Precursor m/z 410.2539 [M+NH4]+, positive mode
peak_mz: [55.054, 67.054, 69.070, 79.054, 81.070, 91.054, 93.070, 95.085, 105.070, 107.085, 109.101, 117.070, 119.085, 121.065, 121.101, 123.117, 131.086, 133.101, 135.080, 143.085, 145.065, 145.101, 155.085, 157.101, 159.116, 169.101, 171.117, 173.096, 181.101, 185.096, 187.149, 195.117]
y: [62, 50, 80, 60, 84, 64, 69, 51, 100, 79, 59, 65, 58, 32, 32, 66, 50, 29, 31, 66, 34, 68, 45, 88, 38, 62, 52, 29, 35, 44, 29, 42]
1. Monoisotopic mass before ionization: 392.2199
2. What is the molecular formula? C22H32O6
3. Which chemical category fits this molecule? Prenol lipids / Diterpenoids
4. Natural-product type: Terpenoids; Diterpenoids; Labdane diterpenoids
5. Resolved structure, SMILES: O=C(O)C=C(CCC1C(C=O)=CC(O)C2C(C)(C)CCCC12C)COC(C)=O
6. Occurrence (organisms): Acritopappus confertus
7. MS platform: Orbitrap ID-X
8. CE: NCE 60%
